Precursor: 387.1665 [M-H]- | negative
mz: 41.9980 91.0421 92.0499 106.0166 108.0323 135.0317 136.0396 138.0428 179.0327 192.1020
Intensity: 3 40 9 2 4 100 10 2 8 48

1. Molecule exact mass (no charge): 388.1747
2. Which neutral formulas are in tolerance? C19H24N4O5 (-2.3 ppm), C11H26ClFN8O4 (-3.0 ppm), C18H30FN2O2PS (-3.1 ppm), C12H29N4O8P (+3.8 ppm); 48 CHNOPSFCl formulas within 5 ppm
3. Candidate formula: C19H24N4O5
4. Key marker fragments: 41.9980 = cyanate
5. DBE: 10
6. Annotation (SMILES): CCCCOC(=O)c1ccc(NC(=O)CNC(=O)c2cn(C)nc2OC)cc1
7. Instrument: Orbitrap ID-X
8. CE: 60% (normalized)
